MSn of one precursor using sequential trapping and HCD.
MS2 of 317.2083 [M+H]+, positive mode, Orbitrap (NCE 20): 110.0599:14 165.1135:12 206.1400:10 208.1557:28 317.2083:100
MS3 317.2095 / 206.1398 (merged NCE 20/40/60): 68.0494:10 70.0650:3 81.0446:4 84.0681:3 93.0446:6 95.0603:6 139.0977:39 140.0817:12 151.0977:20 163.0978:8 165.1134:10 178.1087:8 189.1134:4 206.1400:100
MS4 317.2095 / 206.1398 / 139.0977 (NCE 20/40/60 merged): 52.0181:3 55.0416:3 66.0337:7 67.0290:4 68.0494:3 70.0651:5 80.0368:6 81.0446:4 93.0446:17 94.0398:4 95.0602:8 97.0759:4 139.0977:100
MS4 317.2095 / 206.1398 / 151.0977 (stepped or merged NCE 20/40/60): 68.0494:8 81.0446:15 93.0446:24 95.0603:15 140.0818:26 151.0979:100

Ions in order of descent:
C16H25N6O+, minus C6H9NO gives C10H16N5+, minus C4H5N gives C6H11N4+
C16H25N6O+, minus C6H9NO gives C10H16N5+, minus C3H5N gives C7H11N4+
Question: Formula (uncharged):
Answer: C16H24N6O
Question: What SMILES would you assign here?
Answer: c1(N2CCN(Cc3c(C)noc3C)CC2)nccc(N(C)C)n1
